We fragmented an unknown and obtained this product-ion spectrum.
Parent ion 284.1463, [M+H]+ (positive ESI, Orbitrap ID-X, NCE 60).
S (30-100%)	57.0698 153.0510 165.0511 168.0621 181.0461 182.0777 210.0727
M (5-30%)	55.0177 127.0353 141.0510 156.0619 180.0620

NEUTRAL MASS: 283.1384
FORMULA: C15H19F2NO2
SMILES: CC(C)(C)N1CC(C(=O)O)C(c2ccc(F)cc2F)C1
